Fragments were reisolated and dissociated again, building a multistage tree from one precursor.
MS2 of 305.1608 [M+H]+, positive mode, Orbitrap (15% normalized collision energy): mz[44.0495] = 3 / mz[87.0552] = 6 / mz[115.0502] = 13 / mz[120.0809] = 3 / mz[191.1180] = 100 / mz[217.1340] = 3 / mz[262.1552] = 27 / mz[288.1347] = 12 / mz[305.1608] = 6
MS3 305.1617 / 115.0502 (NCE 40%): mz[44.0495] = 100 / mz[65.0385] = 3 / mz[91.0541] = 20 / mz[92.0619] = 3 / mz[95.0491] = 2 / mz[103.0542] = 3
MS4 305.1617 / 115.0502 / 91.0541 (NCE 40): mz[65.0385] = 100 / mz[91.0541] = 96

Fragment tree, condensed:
C15H21N4O3+, minus C11H14N2O gives C4H7N2O2+
FORMULA	C15H20N4O3
SMILES	Cc1ccc(N2CCC(NC(=O)C(C)NC(N)=O)C2=O)cc1
